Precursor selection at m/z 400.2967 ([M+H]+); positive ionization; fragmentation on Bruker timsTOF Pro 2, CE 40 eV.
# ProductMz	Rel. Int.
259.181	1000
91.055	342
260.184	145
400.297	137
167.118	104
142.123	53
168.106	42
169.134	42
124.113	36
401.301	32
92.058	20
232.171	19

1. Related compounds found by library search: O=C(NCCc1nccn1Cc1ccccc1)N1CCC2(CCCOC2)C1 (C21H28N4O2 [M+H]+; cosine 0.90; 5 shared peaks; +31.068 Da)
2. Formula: C24H37N3O2
3. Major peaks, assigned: 259.181 C16H23N2O+, 167.118 C9H15N2O+, 91.055 C7H7+
4. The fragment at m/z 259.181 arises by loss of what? C8H15NO
5. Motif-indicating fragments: 91.055 = benzyl/tropylium
6. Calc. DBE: 8
7. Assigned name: N-[(1-benzyl-4-ethylpiperidin-4-yl)methyl]-7-oxa-2-azaspiro[4.5]decane-2-carboxamide
8. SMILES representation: CCC1(CNC(=O)N2CCC3(CCCOC3)C2)CCN(Cc2ccccc2)CC1
